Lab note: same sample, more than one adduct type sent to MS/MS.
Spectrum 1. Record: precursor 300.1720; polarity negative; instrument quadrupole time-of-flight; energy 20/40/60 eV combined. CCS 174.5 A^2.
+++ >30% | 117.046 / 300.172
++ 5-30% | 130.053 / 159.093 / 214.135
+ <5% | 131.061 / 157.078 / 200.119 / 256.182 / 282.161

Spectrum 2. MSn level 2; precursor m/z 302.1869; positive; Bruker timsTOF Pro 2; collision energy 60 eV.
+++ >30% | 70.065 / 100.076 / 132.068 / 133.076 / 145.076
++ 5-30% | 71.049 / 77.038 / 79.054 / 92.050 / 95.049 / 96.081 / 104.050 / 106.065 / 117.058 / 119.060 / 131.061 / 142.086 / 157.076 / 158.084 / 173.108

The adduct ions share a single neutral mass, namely 301.1793 from 300.1720 as [M-H]-; 301.1796 from 302.1869 as [M+H]+.
1. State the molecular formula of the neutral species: C17H23N3O2
2. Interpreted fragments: from the [M-H]- precursor, 214.135 C13H16N3-, 159.093 C10H11N2-, 131.061 C8H7N2-, 130.053 C8H6N2-, 117.046 C7H5N2-
3. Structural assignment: CCCn1c(CN2CCCC2CC(=O)O)nc2ccccc21
